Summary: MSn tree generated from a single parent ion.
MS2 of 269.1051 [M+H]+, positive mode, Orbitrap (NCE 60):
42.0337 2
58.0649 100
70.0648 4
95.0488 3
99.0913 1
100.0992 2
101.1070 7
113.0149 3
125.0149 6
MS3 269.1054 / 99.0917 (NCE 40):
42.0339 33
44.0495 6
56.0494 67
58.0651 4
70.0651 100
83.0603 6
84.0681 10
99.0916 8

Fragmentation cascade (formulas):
C13H18ClN2O2+, minus C8H7ClO2 gives C5H11N2+
- Neutral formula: C13H17ClN2O2
- Annotation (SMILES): CN1CCN(C(C(=O)O)c2cccc(Cl)c2)CC1
